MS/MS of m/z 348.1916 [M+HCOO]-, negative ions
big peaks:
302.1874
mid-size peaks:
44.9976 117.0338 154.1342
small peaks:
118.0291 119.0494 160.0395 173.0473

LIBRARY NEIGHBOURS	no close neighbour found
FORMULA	C17H25N3O2
FRAGMENTS	160.0395 C9H6NO2-, 119.0494 C8H7O-, 117.0338 C8H5O-
CLASS	Coumarins and derivatives
GROUPS	secondary amine; tertiary amine; benzene ring
SMILES	C(CNCCCNc1cc(=O)oc2ccccc12)CN(C)C
INSTRUMENT	Orbitrap ID-X
COLLISION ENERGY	NCE 15/20/60 merged
